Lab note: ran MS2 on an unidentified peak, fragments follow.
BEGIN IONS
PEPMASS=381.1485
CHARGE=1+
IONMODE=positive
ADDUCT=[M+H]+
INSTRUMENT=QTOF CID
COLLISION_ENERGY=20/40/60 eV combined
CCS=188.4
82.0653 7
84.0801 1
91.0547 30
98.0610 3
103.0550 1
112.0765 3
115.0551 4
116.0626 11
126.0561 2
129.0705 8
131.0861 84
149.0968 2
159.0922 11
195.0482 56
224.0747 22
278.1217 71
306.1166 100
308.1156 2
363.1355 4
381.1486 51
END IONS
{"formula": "C18H24N2O5S", "smiles": "O=C(O)CNC(=O)C1CCN(S(=O)(=O)c2ccc3c(c2)CCCC3)CC1"}
